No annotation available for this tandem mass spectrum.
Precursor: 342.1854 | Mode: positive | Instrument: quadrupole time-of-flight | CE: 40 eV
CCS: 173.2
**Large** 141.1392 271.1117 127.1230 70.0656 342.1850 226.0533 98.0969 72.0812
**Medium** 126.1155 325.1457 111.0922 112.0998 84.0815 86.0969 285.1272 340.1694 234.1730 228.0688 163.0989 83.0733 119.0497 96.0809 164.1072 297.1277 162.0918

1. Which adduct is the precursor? [M+H]+
2. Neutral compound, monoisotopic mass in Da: 341.1773
3. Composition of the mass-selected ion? C16H28N3O3S+
4. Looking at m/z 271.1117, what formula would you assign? C12H19N2O3S+
5. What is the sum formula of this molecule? C16H27N3O3S
6. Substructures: tertiary amine; sulfonamide; benzene ring; piperazine
7. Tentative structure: CC1CN(C)CCN1CCOc1ccc(S(=O)(=O)N(C)C)cc1
